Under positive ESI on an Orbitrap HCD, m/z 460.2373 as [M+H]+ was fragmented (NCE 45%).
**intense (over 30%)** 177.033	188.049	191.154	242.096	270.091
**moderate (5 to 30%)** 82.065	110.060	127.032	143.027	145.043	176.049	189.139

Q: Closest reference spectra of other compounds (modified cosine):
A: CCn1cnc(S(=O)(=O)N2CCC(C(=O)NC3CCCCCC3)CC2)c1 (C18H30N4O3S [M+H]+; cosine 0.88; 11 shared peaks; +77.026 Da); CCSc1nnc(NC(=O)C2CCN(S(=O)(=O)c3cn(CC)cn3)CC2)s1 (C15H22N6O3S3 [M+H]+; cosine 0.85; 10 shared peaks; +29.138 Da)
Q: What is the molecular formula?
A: C23H33N5O3S
Q: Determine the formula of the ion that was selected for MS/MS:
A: C23H34N5O3S+
Q: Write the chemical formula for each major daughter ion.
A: 270.091 C11H16N3O3S+, 242.096 C10H16N3O2S+, 191.154 C12H19N2+, 188.049 C6H10N3O2S+, 176.049 C5H10N3O2S+, 145.043 C5H9N2OS+, 143.027 C5H7N2OS+, 82.065 C5H8N+
Q: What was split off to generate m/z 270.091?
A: C12H18N2
Q: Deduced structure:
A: CCn1cnc(S(=O)(=O)N2CCC(C(=O)N3CCN(c4cc(C)ccc4C)CC3)CC2)c1
Q: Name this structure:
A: 1-(2,5-DIMETHYLPHENYL)-4-{1-[(1-ETHYL-1H-IMIDAZOL-4-YL)SULFONYL]PIPERIDINE-4-CARBONYL}PIPERAZINE
